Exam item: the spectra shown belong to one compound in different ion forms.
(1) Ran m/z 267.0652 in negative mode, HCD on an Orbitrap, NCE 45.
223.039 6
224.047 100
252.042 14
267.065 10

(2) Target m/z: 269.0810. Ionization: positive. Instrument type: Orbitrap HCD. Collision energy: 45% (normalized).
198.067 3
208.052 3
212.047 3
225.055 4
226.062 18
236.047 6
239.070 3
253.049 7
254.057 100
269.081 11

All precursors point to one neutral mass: 268.0725 from 267.0652 as [M-H]-; 268.0737 from 269.0810 as [M+H]+.
MolecularFormula: C16H12O4
Interpreted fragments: from the [M-H]- precursor, 252.042 C15H8O4-; 224.047 C14H8O3-; 223.039 C14H7O3-
Likely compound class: Benzenoids > Anthracenes
Suggested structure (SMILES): COc1c(C)c(O)cc2c1C(=O)c1ccccc1C2=O
Structure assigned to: Rubiadin 1-methyl ether
Known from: Morinda lucida, Morinda citrifolia and 9 more
